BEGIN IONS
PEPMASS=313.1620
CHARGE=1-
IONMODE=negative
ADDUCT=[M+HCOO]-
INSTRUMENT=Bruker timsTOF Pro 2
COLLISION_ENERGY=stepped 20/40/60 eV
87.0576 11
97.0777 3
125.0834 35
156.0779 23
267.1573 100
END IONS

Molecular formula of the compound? C11H20N6O2
What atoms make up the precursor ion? C12H21N6O4-
Peak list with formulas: 267.1573 C11H19N6O2-; 125.0834 C5H9N4-; 97.0777 C5H9N2-; 87.0576 C3H7N2O-
What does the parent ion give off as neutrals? CH2O2 (formic acid from the adduct) to 267.1573
What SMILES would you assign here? CC(NC(=O)C(C)n1nnnc1C(C)(C)C)C(N)=O
